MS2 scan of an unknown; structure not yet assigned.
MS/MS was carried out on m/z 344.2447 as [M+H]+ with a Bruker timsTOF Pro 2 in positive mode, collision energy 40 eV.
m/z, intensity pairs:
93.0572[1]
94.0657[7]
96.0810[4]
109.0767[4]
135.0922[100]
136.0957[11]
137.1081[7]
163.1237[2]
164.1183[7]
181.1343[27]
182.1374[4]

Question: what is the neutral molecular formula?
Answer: C19H29N5O
Question: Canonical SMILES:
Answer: CCn1cc(C2OCCCC2CNC(C)c2cnc(C)nc2C)cn1
